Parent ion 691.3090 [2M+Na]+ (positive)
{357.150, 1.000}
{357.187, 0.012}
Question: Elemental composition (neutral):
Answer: C17H20F2N4O
Question: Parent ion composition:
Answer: C34H40F4N8NaO2+
Question: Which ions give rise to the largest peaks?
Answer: 357.150 C17H20F2N4NaO+
Question: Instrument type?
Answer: Bruker timsTOF Pro 2
Question: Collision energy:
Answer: 20 eV
Question: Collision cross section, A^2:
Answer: 248.6
